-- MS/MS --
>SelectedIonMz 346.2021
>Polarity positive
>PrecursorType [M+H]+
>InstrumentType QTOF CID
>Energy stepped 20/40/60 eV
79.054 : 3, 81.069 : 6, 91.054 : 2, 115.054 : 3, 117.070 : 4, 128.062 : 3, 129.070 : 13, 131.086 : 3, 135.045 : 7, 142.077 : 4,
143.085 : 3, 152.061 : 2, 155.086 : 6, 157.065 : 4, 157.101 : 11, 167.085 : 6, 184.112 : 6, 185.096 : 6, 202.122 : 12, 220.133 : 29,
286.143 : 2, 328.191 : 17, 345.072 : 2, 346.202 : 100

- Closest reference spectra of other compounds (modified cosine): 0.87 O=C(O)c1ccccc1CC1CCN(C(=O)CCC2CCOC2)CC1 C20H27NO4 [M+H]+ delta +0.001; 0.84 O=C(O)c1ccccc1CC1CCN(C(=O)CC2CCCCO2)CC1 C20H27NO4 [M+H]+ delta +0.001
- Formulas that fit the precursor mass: C13H27N7O2S (+0.4 ppm), C13H24F5N5 (-1.1 ppm), C20H27NO4 (+2.4 ppm), C10H25F2N7O4 (+3.5 ppm); 27 CHNOPSFCl formulas within 10 ppm
- Formula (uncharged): C20H27NO4
- Key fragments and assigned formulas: 328.191 C20H26NO3+, 220.133 C13H18NO2+, 129.070 C10H9+
- Loss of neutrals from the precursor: H2O (water) to 328.191
- Structural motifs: carboxylic acid, amide, benzene ring, piperidine
- What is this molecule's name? 2-{[1-(2-methyloxane-4-carbonyl)piperidin-4-yl]methyl}benzoic acid
- Identify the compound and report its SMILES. C1C(C)OCCC1C(=O)N1CCC(Cc2ccccc2C(=O)O)CC1
